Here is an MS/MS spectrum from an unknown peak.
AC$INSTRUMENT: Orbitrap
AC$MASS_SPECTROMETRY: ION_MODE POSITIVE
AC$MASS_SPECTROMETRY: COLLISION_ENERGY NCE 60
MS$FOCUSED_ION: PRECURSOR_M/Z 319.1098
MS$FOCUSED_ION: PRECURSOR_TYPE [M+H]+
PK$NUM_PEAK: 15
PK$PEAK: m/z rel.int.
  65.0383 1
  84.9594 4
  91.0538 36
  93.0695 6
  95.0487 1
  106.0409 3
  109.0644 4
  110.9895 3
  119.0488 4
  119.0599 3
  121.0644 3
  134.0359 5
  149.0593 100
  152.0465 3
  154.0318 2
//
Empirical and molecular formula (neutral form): C16H18N2O3S
In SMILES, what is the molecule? COc1c(C)cccc1C(=O)NCCNC(=O)c1cccs1
Molecule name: N-(2-{[(2-methoxy-3-methylphenyl)carbonyl]amino}ethyl)thiophene-2-carboxamide
